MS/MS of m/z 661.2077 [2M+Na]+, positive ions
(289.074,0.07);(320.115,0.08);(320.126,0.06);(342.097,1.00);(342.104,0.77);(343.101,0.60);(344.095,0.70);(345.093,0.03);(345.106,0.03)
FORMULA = C16H18ClN3O2
SMILES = CNC(=O)C1CCCN1C(=O)c1[nH]c2ccc(C)cc2c1Cl
INSTRUMENT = Bruker timsTOF Pro 2
COLLISION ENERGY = 20 eV
CCS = 245.4
